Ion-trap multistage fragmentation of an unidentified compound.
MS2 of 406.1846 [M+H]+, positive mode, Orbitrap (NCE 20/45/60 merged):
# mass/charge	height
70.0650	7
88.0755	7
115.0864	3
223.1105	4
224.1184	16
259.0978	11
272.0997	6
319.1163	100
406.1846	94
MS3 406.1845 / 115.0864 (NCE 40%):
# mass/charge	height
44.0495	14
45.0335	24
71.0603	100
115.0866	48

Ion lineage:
C20H23F3N5O+, minus C15H12F3N3 gives C5H11N2O+
1. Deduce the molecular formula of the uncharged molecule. C20H22F3N5O
2. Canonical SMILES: Cc1cc(N2CCN(CCO)CC2)n2nc(C(F)(F)F)c(-c3ccccc3)c2n1
